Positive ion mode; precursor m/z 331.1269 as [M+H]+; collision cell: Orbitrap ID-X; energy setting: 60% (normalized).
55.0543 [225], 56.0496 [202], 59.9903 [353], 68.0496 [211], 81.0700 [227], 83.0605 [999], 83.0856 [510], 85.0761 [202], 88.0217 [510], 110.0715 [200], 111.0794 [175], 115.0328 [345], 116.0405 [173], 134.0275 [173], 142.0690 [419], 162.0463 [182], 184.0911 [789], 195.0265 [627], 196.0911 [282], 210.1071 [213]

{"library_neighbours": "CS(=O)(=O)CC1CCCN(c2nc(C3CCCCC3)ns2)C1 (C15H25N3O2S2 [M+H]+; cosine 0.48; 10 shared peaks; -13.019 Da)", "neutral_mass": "330.1184", "formula": "C13H22N4O2S2", "groups": "sulfonamide; piperazine", "smiles": "C1CN(c2nc(C3CCCCC3)ns2)CCN1S(C)(=O)=O"}
